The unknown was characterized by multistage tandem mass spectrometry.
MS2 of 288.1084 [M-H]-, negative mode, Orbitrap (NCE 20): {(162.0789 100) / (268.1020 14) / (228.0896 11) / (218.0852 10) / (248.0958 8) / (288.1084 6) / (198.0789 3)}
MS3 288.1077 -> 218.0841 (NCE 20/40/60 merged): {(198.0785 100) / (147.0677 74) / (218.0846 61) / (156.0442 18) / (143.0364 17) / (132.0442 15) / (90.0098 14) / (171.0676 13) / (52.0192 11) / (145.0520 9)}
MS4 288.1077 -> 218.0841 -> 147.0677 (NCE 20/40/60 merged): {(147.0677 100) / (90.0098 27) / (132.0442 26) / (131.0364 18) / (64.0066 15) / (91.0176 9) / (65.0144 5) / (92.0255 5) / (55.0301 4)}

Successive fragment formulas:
C11H13F3N5O- -(CH4F2O)-> C10H9FN5- -(C3H2FN)-> C7H7N4-
Formula	C11H14F3N5O
Smiles	c1(NC(CO)CC(F)(F)F)nc(C)nc2c1cnn2C
